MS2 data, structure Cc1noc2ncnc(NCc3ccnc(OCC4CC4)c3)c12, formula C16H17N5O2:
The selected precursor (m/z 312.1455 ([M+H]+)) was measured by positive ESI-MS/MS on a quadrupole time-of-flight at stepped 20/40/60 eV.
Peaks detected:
80.050 (22, C5H6N+), 108.045 (9, C6H6NO+), 123.056 (4, C6H7N2O+), 147.056 (2, C8H7N2O+), 151.061 (2, C6H7N4O+), 163.062 (2, C7H7N4O+), 186.067 (5), 214.063 (7), 215.071 (4), 229.072 (3), 231.088 (3), 258.099 (100, C12H12N5O2+), 312.146 (28, C16H18N5O2+)
Ion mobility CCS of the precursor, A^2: 177.4
